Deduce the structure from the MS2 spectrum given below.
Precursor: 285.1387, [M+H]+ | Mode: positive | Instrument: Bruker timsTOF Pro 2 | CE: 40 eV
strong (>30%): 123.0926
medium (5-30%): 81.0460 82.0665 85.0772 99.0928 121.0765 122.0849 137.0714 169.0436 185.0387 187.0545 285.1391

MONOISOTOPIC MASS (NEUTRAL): 284.1307. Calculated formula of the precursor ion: C12H21N4O2S+. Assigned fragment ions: 187.0545 C7H11N2O2S+, 123.0926 C7H11N2+, 122.0849 C7H10N2+, 99.0928 C5H11N2+, 85.0772 C4H9N2+. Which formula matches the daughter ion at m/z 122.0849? C7H10N2+. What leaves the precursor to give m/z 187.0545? C5H10N2. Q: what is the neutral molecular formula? C12H20N4O2S. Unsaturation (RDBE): 5. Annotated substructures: secondary amine; sulfonamide; piperazine; imidazole. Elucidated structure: CC1CN(S(=O)(=O)c2cn3c(n2)CCCC3)CCN1. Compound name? (3S)-1-{5H,6H,7H,8H-imidazo[1,2-a]pyridine-2-sulfonyl}-3-methylpiperazine.
